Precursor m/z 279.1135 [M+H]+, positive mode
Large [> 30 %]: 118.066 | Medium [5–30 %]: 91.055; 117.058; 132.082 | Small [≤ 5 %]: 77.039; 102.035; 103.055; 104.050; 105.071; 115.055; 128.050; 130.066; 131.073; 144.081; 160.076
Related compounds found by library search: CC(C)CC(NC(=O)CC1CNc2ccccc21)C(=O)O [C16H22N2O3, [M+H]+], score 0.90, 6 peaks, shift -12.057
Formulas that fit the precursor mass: C17H14N2O2 (+2.5 ppm), C6H17ClF2N6O2 (-2.6 ppm), C10H19FN4S2 (+9.7 ppm); 28 CHNOPSFCl formulas within 10 ppm
Candidate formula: C17H14N2O2
Which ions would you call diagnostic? 91.055 = benzyl/tropylium; 77.039 = phenyl
Propose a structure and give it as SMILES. N#Cc1ccc(OCC(=O)N2CCc3ccccc32)cc1
Instrument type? Bruker timsTOF Pro 2
Which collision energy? 60 eV
Collision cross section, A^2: 171.3
